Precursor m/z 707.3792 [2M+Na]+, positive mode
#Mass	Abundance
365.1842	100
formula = C20H26N2O3
precursor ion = C40H52N4NaO6+
fragments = 365.1842 C20H26N2NaO3+
instrument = Bruker timsTOF Pro 2
collision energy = 60 eV
ccs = 259.9
